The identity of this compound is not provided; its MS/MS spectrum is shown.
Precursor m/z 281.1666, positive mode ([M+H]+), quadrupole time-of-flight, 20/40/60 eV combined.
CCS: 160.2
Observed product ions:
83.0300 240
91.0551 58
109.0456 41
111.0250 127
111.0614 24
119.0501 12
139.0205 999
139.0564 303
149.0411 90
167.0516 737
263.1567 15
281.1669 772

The [M+H]+ assignment implies a neutral mass of 281.1666 - 1.0073 = 280.1593 Da.
10 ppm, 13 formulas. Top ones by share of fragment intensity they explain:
C8H21FN8S -0.2 ppm, 76%
C15H21FN2O2 +2.2 ppm, 100%
C10H22ClFN6 +5.3 ppm, 81%
C18H20N2O +6.3 ppm, 88%
C8H18F2N8O +7.7 ppm, 42%
m/z 83.0300 is explained by C15H21FN2O2 as C5H4F+; no subformula of C18H20N2O matches it.
Assigned: C15H21FN2O2; ppm error +2.2; rings + double bonds 6.
Interpreting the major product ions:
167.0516 C9H8FO2+, loss of C6H14N2
149.0411 C9H6FO+, loss of C6H16N2O
139.0564 C8H8FO+, loss of C7H14N2O
139.0205 C7H4FO2+, loss of C8H18N2
111.0250 C6H4FO+, loss of C9H18N2O
109.0456 C7H6F+, loss of C8H16N2O2; fluorobenzyl
83.0300 C5H4F+, loss of C10H18N2O2
Which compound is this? {[1-(2-ethoxy-3-fluorobenzoyl)pyrrolidin-3-yl]methyl}(methyl)amine, C15H21FN2O2, SMILES CCOc1c(F)cccc1C(=O)N1CCC(CNC)C1.
The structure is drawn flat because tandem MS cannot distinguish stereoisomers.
